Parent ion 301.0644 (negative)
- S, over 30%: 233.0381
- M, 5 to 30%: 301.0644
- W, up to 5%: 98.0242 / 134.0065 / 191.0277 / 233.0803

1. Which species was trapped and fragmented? [M-H]-
2. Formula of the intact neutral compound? C15H14N2O3S
3. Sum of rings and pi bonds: 10
4. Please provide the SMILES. CC(O)(CNC(=O)c1ccc2ncsc2c1)c1ccco1
5. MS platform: Orbitrap ID-X
6. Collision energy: 20% (normalized)
